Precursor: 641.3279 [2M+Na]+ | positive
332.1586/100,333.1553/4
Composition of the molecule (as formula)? C15H23N3O4
MS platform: Bruker timsTOF Pro 2
Collision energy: 20 eV
Collision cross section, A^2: 260.1
